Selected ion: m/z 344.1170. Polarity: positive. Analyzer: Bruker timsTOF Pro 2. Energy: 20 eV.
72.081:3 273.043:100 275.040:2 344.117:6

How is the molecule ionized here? [M+H]+. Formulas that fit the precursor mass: C18H18ClN3O2 (+2.8 ppm), C13H16ClF2N7 (-7.7 ppm), C15H19ClF5N (-8.4 ppm); 68 CHNOPSFCl formulas within 10 ppm. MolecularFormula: C18H18ClN3O2. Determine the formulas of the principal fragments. 273.043 C14H10ClN2O2+. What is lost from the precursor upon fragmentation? C4H9N (pyrrolidine) to 273.043. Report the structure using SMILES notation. c1(Cl)ccc(C(=O)N2CCCC2)c(NC(=O)c2ccnc(C)c2)c1.
